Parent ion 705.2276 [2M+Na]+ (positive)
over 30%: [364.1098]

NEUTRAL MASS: 341.1198
FORMULA: C18H19N3O2S
INSTRUMENT: Bruker timsTOF Pro 2
COLLISION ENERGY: 40 eV
CCS: 242.0
